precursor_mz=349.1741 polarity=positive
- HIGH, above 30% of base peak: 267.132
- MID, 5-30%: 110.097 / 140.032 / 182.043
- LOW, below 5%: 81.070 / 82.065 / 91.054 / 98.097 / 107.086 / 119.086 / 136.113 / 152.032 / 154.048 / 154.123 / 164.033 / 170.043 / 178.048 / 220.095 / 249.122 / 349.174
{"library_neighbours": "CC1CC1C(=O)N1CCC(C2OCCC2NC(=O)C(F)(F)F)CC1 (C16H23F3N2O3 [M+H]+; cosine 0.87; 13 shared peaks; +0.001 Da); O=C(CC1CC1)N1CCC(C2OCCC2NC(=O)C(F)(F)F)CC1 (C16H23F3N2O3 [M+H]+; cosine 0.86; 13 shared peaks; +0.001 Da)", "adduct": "[M+H]+", "candidate_formulas": "C16H23F3N2O3 (+2.1 ppm), C16H26F2N2O2S (-4.3 ppm), C11H24N8O3S (-6.8 ppm), C19H28N2S2 (-7.4 ppm); 55 CHNOPSFCl formulas within 10 ppm", "formula": "C16H23F3N2O3", "fragments": "267.132 C11H18F3N2O2+; 182.043 C6H7F3NO2+; 154.123 C9H16NO+; 140.032 C4H5F3NO+; 110.097 C7H12N+", "groups": "amide, piperidine, trifluoromethyl", "smiles": "C=CCCC(=O)N1CCC(C2OCCC2NC(=O)C(F)(F)F)CC1", "instrument": "Bruker timsTOF Pro 2", "collision_energy": "40 eV", "ccs": "173.7"}
